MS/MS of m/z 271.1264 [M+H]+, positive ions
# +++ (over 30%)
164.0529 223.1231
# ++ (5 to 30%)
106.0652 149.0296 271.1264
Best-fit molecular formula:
C16H18N2S
Annotated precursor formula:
C16H19N2S+
Peak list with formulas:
223.1231 C15H15N2+, 164.0529 C9H10NS+, 149.0296 C8H7NS+, 106.0652 C7H8N+
Structure, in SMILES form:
CSC(=Nc1ccc(C)cc1)Nc1ccc(C)cc1
MS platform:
Orbitrap ID-X
Which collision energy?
30% (normalized)
